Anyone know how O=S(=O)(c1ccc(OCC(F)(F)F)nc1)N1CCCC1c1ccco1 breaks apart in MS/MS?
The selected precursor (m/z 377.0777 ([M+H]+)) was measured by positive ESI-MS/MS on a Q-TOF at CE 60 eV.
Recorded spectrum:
(93.021 100) C5H3NO+;(136.076 70) C8H10NO+;(77.039 46) C6H5+;(91.055 34) C7H7+;(177.040 28);(103.055 22) C8H7+;(176.032 21) C7H5F3NO+;(101.020 18)
